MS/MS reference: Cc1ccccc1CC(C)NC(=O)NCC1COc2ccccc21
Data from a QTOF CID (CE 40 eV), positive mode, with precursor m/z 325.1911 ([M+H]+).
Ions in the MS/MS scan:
Intense [above 30% of base peak] at m/z 105.071 133.066.
Moderate [5-30%] at m/z 79.054 107.050.
Faint [below 5%] at m/z 77.039 103.055.
CCS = 171.7
